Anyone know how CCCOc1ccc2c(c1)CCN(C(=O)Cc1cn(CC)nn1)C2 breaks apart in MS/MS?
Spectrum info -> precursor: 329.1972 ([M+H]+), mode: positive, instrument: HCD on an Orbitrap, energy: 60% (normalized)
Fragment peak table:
42.0337[0.15] "C2H4N+"|54.0336[0.21] "C3H4N+"|79.0542[0.08] "C6H7+"|103.0538[0.18] "C8H7+"|105.0695[1.00] "C8H9+"|121.0645[0.47] "C8H9O+"|130.0649[0.44] "C9H8N+"|133.0644[0.81] "C9H9O+"|148.0753[0.23] "C9H10NO+"|158.0598[0.44] "C10H8NO+"|161.0468[0.19]|176.0705[0.36] "C10H10NO2+"
